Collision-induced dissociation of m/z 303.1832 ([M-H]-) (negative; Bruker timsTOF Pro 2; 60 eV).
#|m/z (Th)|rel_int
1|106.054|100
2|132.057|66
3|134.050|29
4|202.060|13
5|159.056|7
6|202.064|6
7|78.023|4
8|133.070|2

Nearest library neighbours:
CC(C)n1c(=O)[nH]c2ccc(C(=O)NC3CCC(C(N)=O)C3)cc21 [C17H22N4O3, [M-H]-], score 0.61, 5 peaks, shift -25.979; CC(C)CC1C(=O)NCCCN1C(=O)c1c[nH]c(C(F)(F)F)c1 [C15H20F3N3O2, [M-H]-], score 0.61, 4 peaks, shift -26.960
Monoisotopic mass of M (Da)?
304.1899
Assigned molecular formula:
C16H24N4O2
Can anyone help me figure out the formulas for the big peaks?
159.056 C9H7N2O-, 134.050 C7H6N2O-, 132.057 C7H6N3-, 106.054 C6H6N2-, 78.023 C4H2N2-
From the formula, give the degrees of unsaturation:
7
Report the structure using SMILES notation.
CC(C)CC1C(=O)NCCCN1C(=O)c1c[nH]c(C2CC2)n1
